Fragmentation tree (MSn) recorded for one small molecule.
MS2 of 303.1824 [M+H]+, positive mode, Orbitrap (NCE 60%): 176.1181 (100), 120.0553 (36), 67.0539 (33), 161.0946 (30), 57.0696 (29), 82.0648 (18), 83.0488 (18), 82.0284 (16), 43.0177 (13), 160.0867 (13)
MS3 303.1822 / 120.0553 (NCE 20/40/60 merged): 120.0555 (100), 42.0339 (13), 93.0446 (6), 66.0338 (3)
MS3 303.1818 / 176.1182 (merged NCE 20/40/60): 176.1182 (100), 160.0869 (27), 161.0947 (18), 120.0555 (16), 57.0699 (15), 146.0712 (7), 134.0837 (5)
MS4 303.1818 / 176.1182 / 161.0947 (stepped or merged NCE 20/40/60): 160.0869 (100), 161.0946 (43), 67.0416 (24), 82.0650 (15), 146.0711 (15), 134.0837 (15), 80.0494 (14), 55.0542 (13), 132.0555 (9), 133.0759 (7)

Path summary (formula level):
C16H23N4O2+, minus C10H17NO2 gives C6H6N3+
C16H23N4O2+, minus C6H9NO2 gives C10H14N3+, minus CH3 gives C9H11N3+
What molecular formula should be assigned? C16H22N4O2. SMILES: CC(C)(C)c1cn2nc(C(=O)NCC3CCCO3)ccc2n1.
